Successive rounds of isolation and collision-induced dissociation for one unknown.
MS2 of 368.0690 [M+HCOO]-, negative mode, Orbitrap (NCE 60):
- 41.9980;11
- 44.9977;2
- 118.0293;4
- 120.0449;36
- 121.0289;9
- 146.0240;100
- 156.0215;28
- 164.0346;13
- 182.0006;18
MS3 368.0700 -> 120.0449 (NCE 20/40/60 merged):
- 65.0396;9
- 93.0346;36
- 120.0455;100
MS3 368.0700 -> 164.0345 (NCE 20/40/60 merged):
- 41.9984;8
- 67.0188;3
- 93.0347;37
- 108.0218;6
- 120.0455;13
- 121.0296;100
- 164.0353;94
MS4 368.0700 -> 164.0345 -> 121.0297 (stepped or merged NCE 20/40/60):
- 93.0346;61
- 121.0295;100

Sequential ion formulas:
C17H16ClFNO5- -(C10H10ClFO4)-> C7H6NO-
C17H16ClFNO5- -(C9H10ClFO2)-> C8H6NO3- -(CHNO)-> C7H5O2-
{"formula": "C16H15ClFNO3", "smiles": "c1cc(F)ccc1CCOC(=O)NCc1ccc(Cl)c(O)c1", "name": "4-FLUOROPHENETHYL 4-CHLORO-3-HYDROXYBENZYLCARBAMATE"}
